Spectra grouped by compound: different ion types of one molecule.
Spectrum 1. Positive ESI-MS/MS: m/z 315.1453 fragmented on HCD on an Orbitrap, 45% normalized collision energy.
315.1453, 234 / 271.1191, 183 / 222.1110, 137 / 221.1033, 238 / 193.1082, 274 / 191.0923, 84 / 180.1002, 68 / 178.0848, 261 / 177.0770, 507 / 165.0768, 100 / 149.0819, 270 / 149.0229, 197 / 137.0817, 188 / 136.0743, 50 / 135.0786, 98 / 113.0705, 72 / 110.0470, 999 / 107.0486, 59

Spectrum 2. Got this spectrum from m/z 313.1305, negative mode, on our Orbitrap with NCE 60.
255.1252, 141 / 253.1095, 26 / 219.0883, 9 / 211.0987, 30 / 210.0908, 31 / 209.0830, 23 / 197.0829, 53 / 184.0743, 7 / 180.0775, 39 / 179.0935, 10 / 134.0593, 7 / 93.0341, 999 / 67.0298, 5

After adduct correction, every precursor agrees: 314.1380 from 315.1453 as [M+H]+, 314.1378 from 313.1305 as [M-H]-.
{"formula": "C16H18N4O3", "fragments": "from the [M-H]- precursor, 255.1252 C14H15N4O-; 210.0908 C12H10N4-; 197.0829 C11H9N4-; 93.0341 C6H5O-", "smiles": "O=C(COc1ccccc1)Nc1cnc(N2CCOCC2)nc1", "name": "N-[2-(MORPHOLIN-4-YL)PYRIMIDIN-5-YL]-2-PHENOXYACETAMIDE"}
